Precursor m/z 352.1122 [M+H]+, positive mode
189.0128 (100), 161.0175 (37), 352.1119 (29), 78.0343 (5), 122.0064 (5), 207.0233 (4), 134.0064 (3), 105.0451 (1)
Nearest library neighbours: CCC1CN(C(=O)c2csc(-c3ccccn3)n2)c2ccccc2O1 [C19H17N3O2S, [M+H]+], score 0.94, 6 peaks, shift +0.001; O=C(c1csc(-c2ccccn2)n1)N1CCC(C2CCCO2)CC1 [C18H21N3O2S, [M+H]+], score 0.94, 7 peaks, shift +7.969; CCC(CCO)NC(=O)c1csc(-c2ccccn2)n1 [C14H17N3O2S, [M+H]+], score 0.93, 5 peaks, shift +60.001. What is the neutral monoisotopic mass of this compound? 351.1041. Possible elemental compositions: C14H12F3N7O (-1.8 ppm), C8H20ClF2N7O2S (-1.9 ppm), C19H17N3O2S (+2.2 ppm), C10H18ClN7O5 (-2.5 ppm), C11H24F2NO5PS (-9.0 ppm); 94 CHNOPSFCl formulas within 10 ppm. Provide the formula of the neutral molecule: C19H17N3O2S. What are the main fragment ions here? 189.0128 C9H5N2OS+; 161.0175 C8H5N2S+; 78.0343 C5H4N+. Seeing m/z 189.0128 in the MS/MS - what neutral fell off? C10H13NO. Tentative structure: Cc1ccc2c(c1)N(C(=O)c1csc(-c3ccccn3)n1)CC(C)O2. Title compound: 2,6-dimethyl-4-[2-(pyridin-2-yl)-1,3-thiazole-4-carbonyl]-3,4-dihydro-2H-1,4-benzoxazine. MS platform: Bruker timsTOF Pro 2. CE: stepped 20/40/60 eV. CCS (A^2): 180.5.
